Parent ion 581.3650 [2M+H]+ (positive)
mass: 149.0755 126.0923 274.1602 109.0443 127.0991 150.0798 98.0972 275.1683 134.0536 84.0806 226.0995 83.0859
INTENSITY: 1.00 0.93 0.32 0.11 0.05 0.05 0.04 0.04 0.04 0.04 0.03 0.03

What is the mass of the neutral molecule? 290.1794. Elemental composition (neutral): C17H23FN2O. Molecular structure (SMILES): CC1(C)NC(=O)CCC1NC1CC(c2cccc(F)c2)C1. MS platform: Bruker timsTOF Pro 2. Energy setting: 60 eV. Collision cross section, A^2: 236.6.
